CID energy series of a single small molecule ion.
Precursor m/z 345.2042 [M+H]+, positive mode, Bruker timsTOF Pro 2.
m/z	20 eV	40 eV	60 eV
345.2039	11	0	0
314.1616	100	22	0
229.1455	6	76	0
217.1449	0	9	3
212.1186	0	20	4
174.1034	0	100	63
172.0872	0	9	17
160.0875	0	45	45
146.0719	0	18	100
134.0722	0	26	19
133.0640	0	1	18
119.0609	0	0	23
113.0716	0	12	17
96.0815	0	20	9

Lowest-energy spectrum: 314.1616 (C16H20N5O2+) on top. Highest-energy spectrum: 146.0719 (C8H8N3+) on top.
FRAGMENTS	314.1616 C16H20N5O2+, 229.1455 C13H17N4+, 212.1186 C13H14N3+, 174.1034 C10H12N3+, 172.0872 C10H10N3+, 160.0875 C9H10N3+, 146.0719 C8H8N3+, 134.0722 C7H8N3+
FORMULA	C17H24N6O2
SMILES	CNC(=O)NC(=O)CCN1CCCN(c2nc3ccccc3[nH]2)CC1
